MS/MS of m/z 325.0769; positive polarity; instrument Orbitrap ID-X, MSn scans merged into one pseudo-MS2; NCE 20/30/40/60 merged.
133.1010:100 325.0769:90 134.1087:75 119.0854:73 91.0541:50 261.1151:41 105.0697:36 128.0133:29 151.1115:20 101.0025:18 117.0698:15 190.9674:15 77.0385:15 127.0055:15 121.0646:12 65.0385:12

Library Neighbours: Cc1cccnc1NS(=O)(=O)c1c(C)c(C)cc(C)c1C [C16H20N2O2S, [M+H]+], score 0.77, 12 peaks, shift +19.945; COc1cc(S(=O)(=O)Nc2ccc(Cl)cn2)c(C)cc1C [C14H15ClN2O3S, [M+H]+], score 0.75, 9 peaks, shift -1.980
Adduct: [M+H]+
Formula: C15H17ClN2O2S
Precursor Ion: C15H18ClN2O2S+
Name: N-(5-chloro-2-pyridinyl)-2,3,5,6-tetramethylbenzenesulfonamide
Smiles: Cc1cc(C)c(C)c(S(=O)(=O)Nc2ccc(Cl)cn2)c1C
